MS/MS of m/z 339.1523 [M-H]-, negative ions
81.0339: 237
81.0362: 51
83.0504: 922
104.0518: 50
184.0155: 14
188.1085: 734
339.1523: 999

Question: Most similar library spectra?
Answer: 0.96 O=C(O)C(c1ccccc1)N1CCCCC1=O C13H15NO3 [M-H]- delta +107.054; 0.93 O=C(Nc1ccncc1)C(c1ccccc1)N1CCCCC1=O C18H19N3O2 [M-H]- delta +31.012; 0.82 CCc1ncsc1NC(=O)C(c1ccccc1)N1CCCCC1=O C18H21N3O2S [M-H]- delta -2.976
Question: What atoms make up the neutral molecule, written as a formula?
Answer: C20H21FN2O2
Question: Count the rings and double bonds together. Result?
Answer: 11
Question: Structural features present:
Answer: amide, lactam, benzene ring, aryl fluoride
Question: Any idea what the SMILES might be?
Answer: O=C1CCCCN1C(C(=O)Nc1ccc(F)cc1C)c1ccccc1
Question: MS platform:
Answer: Bruker timsTOF Pro 2
Question: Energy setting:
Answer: stepped 20/40/60 eV
Question: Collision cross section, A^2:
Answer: 184.2
